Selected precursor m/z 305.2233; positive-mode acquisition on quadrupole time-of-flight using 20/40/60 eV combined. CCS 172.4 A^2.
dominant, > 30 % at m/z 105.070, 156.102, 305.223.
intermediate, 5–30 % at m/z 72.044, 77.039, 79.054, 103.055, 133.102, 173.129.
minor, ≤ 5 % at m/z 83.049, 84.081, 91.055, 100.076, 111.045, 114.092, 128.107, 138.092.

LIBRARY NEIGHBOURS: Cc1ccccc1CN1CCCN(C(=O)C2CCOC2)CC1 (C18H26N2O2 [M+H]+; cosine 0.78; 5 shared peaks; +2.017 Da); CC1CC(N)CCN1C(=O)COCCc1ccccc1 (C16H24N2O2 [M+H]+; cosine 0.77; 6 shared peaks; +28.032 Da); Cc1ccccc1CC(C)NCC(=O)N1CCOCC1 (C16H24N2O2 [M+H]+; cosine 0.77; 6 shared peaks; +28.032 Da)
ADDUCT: [M+H]+
FORMULA: C18H28N2O2
PRECURSOR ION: C18H29N2O2+
FRAGMENTS: 156.102 C8H14NO2+; 133.102 C10H13+; 105.070 C8H9+; 77.039 C6H5+; 72.044 C3H6NO+
SMILES: Cc1ccccc1CC(C)NCC1CCC(C(=O)N(C)C)O1
NAME: N,N-dimethyl-5-({[1-(2-methylphenyl)propan-2-yl]amino}methyl)oxolane-2-carboxamide
